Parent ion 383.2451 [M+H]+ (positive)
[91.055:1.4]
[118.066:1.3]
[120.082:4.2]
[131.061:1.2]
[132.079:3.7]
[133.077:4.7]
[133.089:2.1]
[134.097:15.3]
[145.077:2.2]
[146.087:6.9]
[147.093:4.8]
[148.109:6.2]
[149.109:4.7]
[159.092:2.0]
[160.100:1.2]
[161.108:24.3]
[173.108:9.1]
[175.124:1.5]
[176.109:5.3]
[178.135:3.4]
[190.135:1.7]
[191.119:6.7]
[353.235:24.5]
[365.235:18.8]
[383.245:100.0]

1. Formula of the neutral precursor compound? C22H30N4O2
2. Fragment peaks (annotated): 365.235 C22H29N4O+; 353.235 C21H29N4O+; 173.108 C11H13N2+; 161.108 C10H13N2+; 134.097 C9H12N+
3. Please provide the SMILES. CN(C)c1cccc(CCC(=O)N2CCc3c(ncn3C)C23CCOCC3)c1
4. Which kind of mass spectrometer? Bruker timsTOF Pro 2
5. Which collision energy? stepped 20/40/60 eV
6. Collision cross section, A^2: 189.8
